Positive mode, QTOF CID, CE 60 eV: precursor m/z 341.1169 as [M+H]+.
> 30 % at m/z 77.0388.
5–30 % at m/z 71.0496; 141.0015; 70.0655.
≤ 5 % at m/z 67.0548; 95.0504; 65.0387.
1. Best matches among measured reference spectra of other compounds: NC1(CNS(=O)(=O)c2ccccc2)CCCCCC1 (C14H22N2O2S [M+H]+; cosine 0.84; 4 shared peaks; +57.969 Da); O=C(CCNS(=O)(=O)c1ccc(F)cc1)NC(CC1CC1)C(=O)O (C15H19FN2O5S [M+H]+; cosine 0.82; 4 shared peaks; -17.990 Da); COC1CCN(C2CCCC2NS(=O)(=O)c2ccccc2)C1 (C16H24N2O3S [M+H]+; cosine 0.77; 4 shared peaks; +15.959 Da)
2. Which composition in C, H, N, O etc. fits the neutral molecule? C15H20N2O5S
3. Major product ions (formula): 141.0015 C6H5O2S+; 77.0388 C6H5+; 71.0496 C4H7O+
4. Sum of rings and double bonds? 7
5. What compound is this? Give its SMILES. CC(NS(=O)(=O)c1ccccc1)C(=O)NC(CC(=O)O)C1CC1
